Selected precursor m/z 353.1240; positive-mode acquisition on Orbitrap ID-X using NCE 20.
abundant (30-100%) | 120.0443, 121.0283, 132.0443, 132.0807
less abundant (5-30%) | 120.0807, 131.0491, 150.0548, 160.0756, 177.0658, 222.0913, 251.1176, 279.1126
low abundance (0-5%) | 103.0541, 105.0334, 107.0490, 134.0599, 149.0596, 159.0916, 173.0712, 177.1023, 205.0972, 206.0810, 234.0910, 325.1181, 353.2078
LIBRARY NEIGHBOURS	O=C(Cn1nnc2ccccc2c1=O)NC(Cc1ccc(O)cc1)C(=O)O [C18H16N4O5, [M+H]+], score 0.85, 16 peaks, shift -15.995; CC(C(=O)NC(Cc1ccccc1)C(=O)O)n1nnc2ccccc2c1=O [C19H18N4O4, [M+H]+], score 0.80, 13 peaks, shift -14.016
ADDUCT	[M+H]+
FORMULA	C18H16N4O4
FRAGMENTS	160.0756 C10H10NO+; 149.0596 C9H9O2+; 132.0807 C9H10N+; 131.0491 C9H7O+; 120.0807 C8H10N+; 103.0541 C8H7+
NAME	(2S)-2-[[2-(4-oxo-1,2,3-benzotriazin-3-yl)acetyl]amino]-3-phenylpropanoic acid
SMILES	O=C(Cn1nnc2ccccc2c1=O)NC(Cc1ccccc1)C(=O)O
